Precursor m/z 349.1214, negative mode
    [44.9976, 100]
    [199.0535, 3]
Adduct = [M+HCOO]-
Formula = C16H20N2O2S
Smiles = O=C(NCCc1ccccc1)NCCC(O)c1ccsc1
Instrument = Orbitrap ID-X
Collision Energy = NCE 20
